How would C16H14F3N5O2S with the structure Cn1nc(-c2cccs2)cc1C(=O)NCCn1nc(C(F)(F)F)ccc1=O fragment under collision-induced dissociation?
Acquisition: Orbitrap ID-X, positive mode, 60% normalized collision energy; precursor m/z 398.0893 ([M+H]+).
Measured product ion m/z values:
122.0058 999
191.0272 869 C9H7N2OS+
163.0324 533 C8H7N2S+
191.0431 157 C7H6F3N2O+
165.0481 62 C8H9N2S+
234.0697 54 C11H12N3OS+
165.0272 47 C5H4F3N2O+
94.9949 21
